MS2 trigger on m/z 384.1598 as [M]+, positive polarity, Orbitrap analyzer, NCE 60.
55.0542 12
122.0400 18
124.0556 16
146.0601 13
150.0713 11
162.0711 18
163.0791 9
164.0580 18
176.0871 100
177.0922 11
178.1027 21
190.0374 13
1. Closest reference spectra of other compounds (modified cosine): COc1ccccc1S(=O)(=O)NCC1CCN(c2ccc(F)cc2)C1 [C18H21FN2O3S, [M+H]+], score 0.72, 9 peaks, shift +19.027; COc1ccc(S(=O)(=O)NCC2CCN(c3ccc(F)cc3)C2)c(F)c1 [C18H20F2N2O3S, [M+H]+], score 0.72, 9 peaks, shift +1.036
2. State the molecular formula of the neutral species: C20H21FN4O3
3. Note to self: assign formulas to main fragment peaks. 178.1027 C11H13FN+; 176.0871 C11H11FN+; 164.0580 C8H8N2O2+; 162.0711 C10H9FN+; 122.0400 C7H5FN+
4. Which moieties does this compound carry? aniline nitrogen, urea, benzene ring, pyrrolidine, aryl fluoride
5. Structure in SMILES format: Cn1c(=O)oc2cc(NC(=O)NCC3CCN(c4ccc(F)cc4)C3)ccc21
